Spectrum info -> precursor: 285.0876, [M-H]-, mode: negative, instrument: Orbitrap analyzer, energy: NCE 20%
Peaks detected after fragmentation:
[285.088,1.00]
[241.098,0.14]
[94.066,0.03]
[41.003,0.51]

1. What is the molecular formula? C15H14N2O4
2. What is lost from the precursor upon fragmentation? CO2 (carbon dioxide) to 241.098
3. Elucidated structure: O=C(O)C1CCN(C(=O)c2cc(-c3ccccc3)no2)C1
